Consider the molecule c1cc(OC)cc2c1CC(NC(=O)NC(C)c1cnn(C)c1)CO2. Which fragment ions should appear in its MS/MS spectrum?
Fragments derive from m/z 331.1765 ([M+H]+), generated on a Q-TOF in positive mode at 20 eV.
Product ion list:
83.061	32	C4H7N2+
109.077	100	C6H9N2+
152.082	3	C7H10N3O+
163.076	38	C10H11O2+
180.102	19	C10H14NO2+
206.082	5	C11H12NO3+
223.108	24	C11H15N2O3+
249.124	3	C13H17N2O3+
